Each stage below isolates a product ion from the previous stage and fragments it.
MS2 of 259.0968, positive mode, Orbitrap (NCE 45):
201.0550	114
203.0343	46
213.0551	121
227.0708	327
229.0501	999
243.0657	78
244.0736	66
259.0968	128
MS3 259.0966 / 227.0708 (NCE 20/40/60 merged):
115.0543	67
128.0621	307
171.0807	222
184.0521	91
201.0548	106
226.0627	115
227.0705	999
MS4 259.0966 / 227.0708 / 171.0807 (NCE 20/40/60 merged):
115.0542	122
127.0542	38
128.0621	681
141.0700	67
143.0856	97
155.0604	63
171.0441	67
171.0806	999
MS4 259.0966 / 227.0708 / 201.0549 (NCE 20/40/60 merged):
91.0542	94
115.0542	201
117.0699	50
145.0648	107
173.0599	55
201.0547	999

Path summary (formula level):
C15H15O4+, minus CH4O gives C14H11O3+, minus C2O2 gives C12H11O+
C15H15O4+, minus CH4O gives C14H11O3+, minus C2H2 gives C12H9O3+
Note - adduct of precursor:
[M+H]+
Formula:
C15H14O4
Structure, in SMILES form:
CC1(C)C=Cc2c(cc3oc(=O)ccc3c2OC)O1
Compound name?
Xanthoxyletin
Anyone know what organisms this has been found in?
Clausena excavata, Citrus maxima, Pleiospermium alatum, Clausena harmandiana, among others
